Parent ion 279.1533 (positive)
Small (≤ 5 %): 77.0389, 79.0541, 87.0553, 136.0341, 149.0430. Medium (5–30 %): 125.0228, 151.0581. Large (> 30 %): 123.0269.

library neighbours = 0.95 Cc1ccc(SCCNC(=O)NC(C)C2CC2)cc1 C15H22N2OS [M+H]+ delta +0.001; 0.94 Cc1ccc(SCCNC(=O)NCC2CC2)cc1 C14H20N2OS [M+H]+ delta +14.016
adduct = [M+H]+
neutral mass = 278.1453
candidate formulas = C15H22N2OS (+2.7 ppm), C14H27ClOS (-3.9 ppm), C11H22N2O6 (-6.3 ppm); 18 CHNOPSFCl formulas within 10 ppm
formula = C15H22N2OS
fragments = 151.0581 C9H11S+; 149.0430 C9H9S+; 123.0269 C7H7S+; 79.0541 C6H7+
rdbe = 6
smiles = c1cc(C)ccc1SCCNC(=O)NC1CCCC1
instrument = Bruker timsTOF Pro 2
collision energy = 40 eV
ccs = 169.7
